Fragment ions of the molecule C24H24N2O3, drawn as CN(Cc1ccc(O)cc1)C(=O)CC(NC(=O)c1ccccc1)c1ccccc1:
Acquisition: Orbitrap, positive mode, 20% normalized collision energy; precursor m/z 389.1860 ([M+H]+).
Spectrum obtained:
[{283.1447, 36%} = C17H19N2O2+; {268.1335, 2%} = C17H18NO2+; {252.1023, 100%} = C16H14NO2+; {210.0917, 44%} = C14H12NO+; {162.0915, 17%} = C10H12NO+; {138.0915, 19%} = C8H12NO+; {136.0758, 7%} = C8H10NO+; {131.0493, 9%} = C9H7O+; {120.0809, 3%} = C8H10N+; {107.0491, 33%} = C7H7O+; {105.0699, 12%} = C8H9+; {105.0343, 3%}]
